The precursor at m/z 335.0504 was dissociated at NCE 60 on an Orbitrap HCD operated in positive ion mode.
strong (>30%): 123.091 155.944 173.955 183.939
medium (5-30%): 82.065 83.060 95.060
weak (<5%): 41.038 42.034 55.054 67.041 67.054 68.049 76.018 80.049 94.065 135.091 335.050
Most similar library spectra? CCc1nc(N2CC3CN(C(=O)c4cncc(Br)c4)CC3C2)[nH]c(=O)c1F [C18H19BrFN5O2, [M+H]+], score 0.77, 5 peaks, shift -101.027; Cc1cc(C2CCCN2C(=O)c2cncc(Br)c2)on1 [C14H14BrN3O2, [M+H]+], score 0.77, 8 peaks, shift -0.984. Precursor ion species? [M+H]+. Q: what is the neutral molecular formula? C14H15BrN4O. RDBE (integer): 9. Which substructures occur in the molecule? amide; pyridine; imidazole; aryl bromide. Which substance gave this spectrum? 3-bromo-5-{3-[(2-methyl-1H-imidazol-1-yl)methyl]azetidine-1-carbonyl}pyridine. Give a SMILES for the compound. Cc1nccn1CC1CN(C(=O)c2cncc(Br)c2)C1.
